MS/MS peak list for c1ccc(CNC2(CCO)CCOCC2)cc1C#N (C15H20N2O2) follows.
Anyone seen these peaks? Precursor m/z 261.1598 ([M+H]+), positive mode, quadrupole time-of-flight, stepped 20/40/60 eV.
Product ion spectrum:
[(116.0500 : 100) C8H6N+, (133.0765 : 79) C8H9N2+, (81.0706 : 41) C6H9+, (93.0706 : 39) C7H9+, (77.0394 : 32) C6H5+, (91.0550 : 21) C7H7+, (79.0549 : 20) C6H7+, (89.0392 : 15) C7H5+, (99.0811 : 14) C6H11O+, (261.1606 : 8) C15H21N2O2+, (111.0810 : 6) C7H11O+, (83.0498 : 2) C5H7O+]
